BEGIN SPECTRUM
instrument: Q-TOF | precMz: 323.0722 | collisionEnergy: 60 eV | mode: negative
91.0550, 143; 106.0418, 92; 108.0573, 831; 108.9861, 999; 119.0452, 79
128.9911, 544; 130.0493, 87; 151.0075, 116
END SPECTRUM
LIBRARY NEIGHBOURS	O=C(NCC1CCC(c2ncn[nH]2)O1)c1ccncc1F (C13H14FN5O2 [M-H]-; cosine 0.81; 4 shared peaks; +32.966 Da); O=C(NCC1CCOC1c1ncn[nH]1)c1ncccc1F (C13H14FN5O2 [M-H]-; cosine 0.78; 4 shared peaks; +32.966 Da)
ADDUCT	[M-H]-
NEUTRAL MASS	324.0789
FORMULA	C14H14ClFN4O2
GROUPS	amide; benzene ring; aryl fluoride; aryl chloride
SMILES	O=C(NCC1CCC(c2ncn[nH]2)O1)c1ccc(Cl)cc1F
